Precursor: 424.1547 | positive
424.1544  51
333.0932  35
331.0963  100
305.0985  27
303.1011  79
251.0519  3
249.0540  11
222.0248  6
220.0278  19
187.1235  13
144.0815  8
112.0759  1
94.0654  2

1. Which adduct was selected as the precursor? [M+H]+
2. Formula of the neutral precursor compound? C22H22ClN5O2
3. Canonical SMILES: Cc1nn(-c2cccc(Cl)c2)nc1C(=O)N1CCC(C(=O)Nc2ccccc2)CC1
4. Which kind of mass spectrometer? Bruker timsTOF Pro 2
5. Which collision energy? 20 eV
6. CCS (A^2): 203.6
